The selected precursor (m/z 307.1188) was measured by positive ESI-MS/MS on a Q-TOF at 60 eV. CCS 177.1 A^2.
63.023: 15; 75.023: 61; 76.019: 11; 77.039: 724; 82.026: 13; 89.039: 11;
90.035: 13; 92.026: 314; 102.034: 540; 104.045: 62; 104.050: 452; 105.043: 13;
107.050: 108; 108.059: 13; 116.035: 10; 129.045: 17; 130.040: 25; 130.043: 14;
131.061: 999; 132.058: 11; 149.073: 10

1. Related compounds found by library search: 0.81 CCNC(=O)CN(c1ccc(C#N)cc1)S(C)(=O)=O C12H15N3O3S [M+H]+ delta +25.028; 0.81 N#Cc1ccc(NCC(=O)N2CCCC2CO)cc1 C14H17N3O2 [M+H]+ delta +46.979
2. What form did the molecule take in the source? [M+H]+
3. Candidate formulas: C17H14N4O2 (-0.5 ppm), C16H19ClN2O2 (-6.5 ppm), C8H21Cl2FN6O (-7.4 ppm), C9H15FN6O5 (+8.9 ppm); 47 CHNOPSFCl formulas within 10 ppm
4. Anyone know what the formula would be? C17H14N4O2
5. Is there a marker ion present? 77.039 = phenyl
6. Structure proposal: COc1cccc(-c2noc(CNc3ccc(C#N)cc3)n2)c1
7. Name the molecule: 4-({[3-(3-methoxyphenyl)-1,2,4-oxadiazol-5-yl]methyl}amino)benzonitrile
